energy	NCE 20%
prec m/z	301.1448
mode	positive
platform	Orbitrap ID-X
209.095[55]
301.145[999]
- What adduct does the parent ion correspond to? [M+H]+
- Formula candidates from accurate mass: C19H16N4 (+0.1 ppm), C11H17F5N4 (+0.6 ppm), C11H20N6O2S (+2.3 ppm), C12H22F2O6 (-3.1 ppm), C10H22ClFN4O3 (+3.6 ppm); 18 CHNOPSFCl formulas within 5 ppm
- Determine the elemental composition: C19H16N4
- Peak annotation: 209.095 C13H11N3+
- Functional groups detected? aniline nitrogen; benzene ring; pyridine; imidazole
- SMILES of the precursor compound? c1cncc(CNc2ccc(-c3cn4ccccc4n3)cc2)c1
